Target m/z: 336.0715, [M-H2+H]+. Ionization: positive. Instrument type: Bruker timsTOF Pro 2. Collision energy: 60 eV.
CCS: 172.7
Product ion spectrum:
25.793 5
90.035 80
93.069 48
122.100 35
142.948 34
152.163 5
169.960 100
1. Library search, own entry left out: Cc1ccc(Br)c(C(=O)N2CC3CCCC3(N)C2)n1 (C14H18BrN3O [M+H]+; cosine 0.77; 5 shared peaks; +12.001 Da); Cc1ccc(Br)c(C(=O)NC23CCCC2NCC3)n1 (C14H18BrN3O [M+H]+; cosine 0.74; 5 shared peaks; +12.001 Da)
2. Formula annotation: C15H20BrN3O
3. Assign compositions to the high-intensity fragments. 169.960 C6H5BrN+, 93.069 C7H9+, 90.035 C6H4N+
4. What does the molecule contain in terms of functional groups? amide, secondary amine, pyridine, pyrrolidine, aryl bromide
5. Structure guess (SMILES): O=C(NCc1ncccc1Br)C12CCCCC1NCC2
